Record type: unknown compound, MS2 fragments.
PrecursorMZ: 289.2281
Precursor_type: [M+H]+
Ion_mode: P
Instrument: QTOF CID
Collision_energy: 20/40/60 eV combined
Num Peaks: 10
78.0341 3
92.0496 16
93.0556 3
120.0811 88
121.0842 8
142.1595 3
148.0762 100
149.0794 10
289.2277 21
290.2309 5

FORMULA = C18H28N2O
SMILES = CCC(C)(C)C1CCCN1C(=O)CCCc1ccccn1
